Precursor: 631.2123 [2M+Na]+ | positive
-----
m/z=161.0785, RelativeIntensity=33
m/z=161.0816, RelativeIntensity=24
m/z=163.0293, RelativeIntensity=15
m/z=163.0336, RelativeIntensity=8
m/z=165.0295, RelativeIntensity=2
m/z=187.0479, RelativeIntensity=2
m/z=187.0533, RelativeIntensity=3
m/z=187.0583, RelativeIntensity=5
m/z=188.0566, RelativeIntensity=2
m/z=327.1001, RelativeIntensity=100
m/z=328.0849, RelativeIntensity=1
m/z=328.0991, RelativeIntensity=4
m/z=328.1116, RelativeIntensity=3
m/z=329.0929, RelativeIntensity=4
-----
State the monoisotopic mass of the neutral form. 304.1106. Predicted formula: C13H16N6OS. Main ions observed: 327.1001 C13H16N6NaOS+. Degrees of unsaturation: 9. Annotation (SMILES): O=C(NCc1nc(C2CC2)n[nH]1)Nc1nc2c(s1)CCC2. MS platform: Bruker timsTOF Pro 2. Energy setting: stepped 20/40/60 eV. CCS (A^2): 257.9.
